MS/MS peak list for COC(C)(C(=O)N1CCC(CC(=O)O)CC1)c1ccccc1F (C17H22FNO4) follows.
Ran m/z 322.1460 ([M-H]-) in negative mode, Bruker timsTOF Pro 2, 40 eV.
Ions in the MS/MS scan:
95.0296 4.1 C6H4F-; 131.0366 4.4; 137.0400 2.8; 144.0450 53.8 C9H6NO-; 145.0526 27.2; 146.0249 3.5; 146.0609 43.4 C9H8NO-; 158.0603 4.7 C10H8NO-; 176.0712 100.0 C10H10NO2-; 198.0914 3.5 C13H12NO-; 226.1230 7.6 C15H16NO-; 322.1456 4.7 C17H21FNO4-
